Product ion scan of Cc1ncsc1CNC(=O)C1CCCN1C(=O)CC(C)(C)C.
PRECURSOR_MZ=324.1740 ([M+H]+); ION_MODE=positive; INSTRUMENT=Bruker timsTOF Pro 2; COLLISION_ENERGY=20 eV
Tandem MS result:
70.0664 19 C4H8N+
112.0226 28 C5H6NS+
127.0874 2 C6H11N2O+
168.1390 90 C10H18NO+
196.1341 100 C11H18NO2+
226.1020 64 C10H16N3OS+
324.1753 32 C16H26N3O2S+
